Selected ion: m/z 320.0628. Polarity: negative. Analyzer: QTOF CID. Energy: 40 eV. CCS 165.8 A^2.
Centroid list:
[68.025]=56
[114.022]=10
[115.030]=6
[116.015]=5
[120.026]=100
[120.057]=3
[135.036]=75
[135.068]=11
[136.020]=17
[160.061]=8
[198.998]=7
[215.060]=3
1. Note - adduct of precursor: [M-H]-
2. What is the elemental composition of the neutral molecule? C13H12FN5O2S
3. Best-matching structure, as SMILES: N#Cc1c(F)cccc1S(=O)(=O)NC1CCCn2ncnc21
4. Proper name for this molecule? 2-cyano-3-fluoro-N-{5H,6H,7H,8H-[1,2,4]triazolo[1,5-a]pyridin-8-yl}benzene-1-sulfonamide
